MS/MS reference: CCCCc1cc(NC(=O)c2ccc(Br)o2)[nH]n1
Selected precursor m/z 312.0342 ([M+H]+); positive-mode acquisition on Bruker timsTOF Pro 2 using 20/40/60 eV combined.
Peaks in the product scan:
110.0356:20,
116.9343:23,
166.0984:61,
172.9239:22,
187.1115:8,
204.1143:8,
294.0243:44,
312.0344:100
CCS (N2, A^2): 168.0
